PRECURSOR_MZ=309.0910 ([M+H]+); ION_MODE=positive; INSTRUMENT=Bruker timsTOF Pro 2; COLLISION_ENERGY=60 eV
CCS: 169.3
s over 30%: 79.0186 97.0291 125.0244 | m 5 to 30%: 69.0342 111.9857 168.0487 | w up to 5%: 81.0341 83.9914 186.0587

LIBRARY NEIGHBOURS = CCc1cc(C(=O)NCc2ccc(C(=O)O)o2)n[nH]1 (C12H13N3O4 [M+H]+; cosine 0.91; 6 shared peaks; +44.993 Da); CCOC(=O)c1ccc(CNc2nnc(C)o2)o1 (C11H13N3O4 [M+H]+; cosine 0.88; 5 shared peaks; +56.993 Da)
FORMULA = C14H16N2O4S
FRAGMENTS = 168.0487 C8H10NOS+, 125.0244 C6H5O3+, 111.9857 C4H2NOS+, 97.0291 C5H5O2+, 83.9914 C3H2NS+, 81.0341 C5H5O+, 79.0186 C5H3O+, 69.0342 C4H5O+
SMILES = c1(C(=O)NCc2ccc(C(=O)O)o2)csc(C(C)(C)C)n1
